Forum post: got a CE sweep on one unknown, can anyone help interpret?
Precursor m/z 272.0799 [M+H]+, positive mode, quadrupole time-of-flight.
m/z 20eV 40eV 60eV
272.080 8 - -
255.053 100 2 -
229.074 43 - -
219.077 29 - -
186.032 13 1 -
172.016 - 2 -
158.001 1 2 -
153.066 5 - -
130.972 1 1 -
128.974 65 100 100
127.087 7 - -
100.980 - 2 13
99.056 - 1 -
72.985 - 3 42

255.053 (C11H12ClN2O3+) rules the low-energy spectrum, and 128.974 (C5H2ClO2+) rules the high-energy one.
Molecular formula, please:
C11H14ClN3O3
Best-matching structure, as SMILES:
NC(=O)N1CCCN(C(=O)c2ccc(Cl)o2)CC1
